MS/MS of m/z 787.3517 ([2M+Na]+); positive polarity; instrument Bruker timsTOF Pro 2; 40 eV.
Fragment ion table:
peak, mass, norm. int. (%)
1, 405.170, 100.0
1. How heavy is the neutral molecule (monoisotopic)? 382.1805
2. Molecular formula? C21H23FN4O2
